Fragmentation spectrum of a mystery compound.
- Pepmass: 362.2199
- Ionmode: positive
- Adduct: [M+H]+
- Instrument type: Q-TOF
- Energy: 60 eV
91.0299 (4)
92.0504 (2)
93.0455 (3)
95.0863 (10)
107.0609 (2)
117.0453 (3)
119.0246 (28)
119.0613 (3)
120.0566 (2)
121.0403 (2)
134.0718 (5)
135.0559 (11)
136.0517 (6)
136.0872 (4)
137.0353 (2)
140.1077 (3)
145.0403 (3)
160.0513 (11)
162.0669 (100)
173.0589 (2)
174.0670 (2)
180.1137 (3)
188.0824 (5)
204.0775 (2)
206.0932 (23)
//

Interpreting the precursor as [M+H]+ gives M = 362.2199 - 1.0073, i.e. 361.2126 Da.
Filtering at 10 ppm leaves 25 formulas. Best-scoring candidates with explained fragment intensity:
C18H27N5O3 +3.4 ppm, 100%
C16H24FN9 -3.5 ppm, 99%
C18H27F4N3 -4.1 ppm, 91%
C23H27N3O -7.7 ppm, 89%
C15H29ClFN7 -8.5 ppm, 93%
C18H27N5O3 and C16H24FN9 explain the fragments about equally well. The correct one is C18H27N5O3 (+3.4 ppm, RDBE 8).
Fragments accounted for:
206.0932 C10H12N3O2+, loss of C8H16N2O
188.0824 C10H10N3O+, loss of C8H18N2O2
162.0669 C8H8N3O+, loss of C10H20N2O2
160.0513 C8H6N3O+, loss of C10H22N2O2
136.0517 C6H6N3O+, loss of C12H22N2O2
135.0559 C7H7N2O+, loss of C11H21N3O2
134.0718 C7H8N3+, loss of C11H20N2O3
119.0246 C6H3N2O+, loss of C12H25N3O2
95.0863 C7H11+, loss of C11H17N5O3
Parts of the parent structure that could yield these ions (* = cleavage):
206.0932 *C(=O)Nc1ccc(N2CCOCC2)nc1
136.0517 *NC(=O)Nc1ccc(*)nc1
119.0246 *C(=O)Nc1ccc(*)nc1
95.0863 *C1CCCCCC1*
Hit: 2-({[6-(morpholin-4-yl)pyridin-3-yl]carbamoyl}amino)cycloheptane-1-carboxamide, C18H27N5O3, NC(=O)C1CCCCCC1NC(=O)Nc1ccc(N2CCOCC2)nc1
